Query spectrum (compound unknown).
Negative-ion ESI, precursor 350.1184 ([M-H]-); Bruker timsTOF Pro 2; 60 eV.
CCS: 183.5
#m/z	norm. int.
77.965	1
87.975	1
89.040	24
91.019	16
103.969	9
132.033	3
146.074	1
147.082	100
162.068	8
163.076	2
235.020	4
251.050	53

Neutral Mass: 351.1253
Precursor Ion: C16H20N3O4S-
Fragments: 235.020 C10H7N2O3S-, 147.082 C10H11O-, 91.019 C6H3O-, 89.040 C7H5-
Formula: C16H21N3O4S
Rdbe: 8
Groups: sulfonamide, benzene ring
Smiles: CC(C)Cc1nnc(NS(=O)(=O)c2cccc3c2OC(C)(C)C3)o1
